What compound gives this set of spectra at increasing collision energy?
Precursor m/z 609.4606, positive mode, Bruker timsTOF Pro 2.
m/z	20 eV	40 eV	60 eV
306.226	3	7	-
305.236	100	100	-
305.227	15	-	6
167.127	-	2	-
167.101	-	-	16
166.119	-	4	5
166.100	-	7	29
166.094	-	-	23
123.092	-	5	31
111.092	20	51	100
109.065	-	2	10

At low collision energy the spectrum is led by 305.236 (C17H29N4O+); at high energy, 111.092 (C6H11N2+) takes over.
Which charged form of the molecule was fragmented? [2M+H]+. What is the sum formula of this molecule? C17H28N4O. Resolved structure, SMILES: CCc1nn(C)cc1CNC(=O)N1CC(C)C2CCCCC21.
